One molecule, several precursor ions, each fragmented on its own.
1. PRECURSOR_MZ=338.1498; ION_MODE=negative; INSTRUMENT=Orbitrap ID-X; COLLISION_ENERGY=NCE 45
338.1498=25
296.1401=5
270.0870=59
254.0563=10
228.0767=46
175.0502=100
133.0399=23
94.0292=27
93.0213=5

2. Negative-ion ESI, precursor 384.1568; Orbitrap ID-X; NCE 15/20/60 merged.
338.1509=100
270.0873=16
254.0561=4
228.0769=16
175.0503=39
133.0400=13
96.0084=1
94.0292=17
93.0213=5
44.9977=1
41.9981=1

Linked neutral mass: 339.1571 from 338.1498 as [M-H]-, 339.1586 from 384.1568 as [M+HCOO]-
What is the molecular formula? C19H21N3O3. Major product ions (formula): from the [M+HCOO]- precursor, 338.1509 C19H20N3O3-; 270.0873 C14H12N3O3-; 228.0769 C12H10N3O2-; 94.0292 C5H4NO-; 93.0213 C5H3NO-. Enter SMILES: CC(=O)Nc1cccc(NC(=O)c2ccnc(OC3CCCC3)c2)c1.
